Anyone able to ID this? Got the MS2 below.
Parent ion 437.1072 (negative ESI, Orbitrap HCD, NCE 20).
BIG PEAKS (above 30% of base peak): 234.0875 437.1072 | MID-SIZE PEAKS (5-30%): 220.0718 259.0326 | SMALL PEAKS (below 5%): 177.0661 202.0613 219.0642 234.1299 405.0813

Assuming [M-H]-, what neutral mass results? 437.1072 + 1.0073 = 438.1145 Da.
143 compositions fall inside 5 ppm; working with C19H17F3N4O5 (-1.4 ppm; RDBE 12).
Fragment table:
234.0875 C11H12N3O3-, loss of C8H4F3NO2
220.0718 C10H10N3O3-, loss of C9H6F3NO2
Q: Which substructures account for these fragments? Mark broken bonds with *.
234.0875 *Cn1c(=O)c2c(OC)c(C)cnc2n(C)c1=O
220.0718 *n1c(=O)c2c(OC)c(C)cnc2n(C)c1=O
Our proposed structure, COc1c(C)cnc2c1c(=O)n(CC(=O)Nc1ccc(OC(F)(F)F)cc1)c(=O)n2C, matches the formula C19H17F3N4O5.
